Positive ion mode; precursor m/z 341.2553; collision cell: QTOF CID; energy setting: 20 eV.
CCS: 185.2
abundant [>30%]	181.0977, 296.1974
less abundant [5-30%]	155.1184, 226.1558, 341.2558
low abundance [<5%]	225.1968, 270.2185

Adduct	[M+H]+
Precursor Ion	C17H33N4O3+
Fragments	296.1974 C15H26N3O3+, 226.1558 C11H20N3O2+, 181.0977 C9H13N2O2+, 155.1184 C8H15N2O+
Neutral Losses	C2H7N (dimethylamine or ethylamine) to 296.1974
Formula	C17H32N4O3
Groups	amide; tertiary amine; urea; piperidine; morpholine
Smiles	CCNC(=O)NC(=O)CN1CCC(CN2CC(C)OC(C)C2)CC1
